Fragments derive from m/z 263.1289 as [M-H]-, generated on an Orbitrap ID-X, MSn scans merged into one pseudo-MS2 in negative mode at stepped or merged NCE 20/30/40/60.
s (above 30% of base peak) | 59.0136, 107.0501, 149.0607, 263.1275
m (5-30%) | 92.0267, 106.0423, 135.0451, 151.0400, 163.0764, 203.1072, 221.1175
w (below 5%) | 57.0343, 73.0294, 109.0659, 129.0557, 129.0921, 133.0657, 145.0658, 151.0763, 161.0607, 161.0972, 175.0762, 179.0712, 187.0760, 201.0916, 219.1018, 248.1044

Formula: C15H20O4
Assigned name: Ligustiphenol
What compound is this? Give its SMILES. Cc1ccc(C(C)(O)C(=O)C=CC(C)(C)O)c(O)c1
Known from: Ostericum grosseserratum
